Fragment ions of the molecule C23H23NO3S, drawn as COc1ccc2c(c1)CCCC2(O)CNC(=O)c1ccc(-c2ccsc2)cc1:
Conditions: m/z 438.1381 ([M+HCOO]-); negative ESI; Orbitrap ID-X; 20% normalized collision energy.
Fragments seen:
# Mass,abundance,assignment
392.130,100,C23H22NO3S-
216.047,24,
175.075,3,C11H11O2-
159.026,4,C10H7S-
44.998,75,
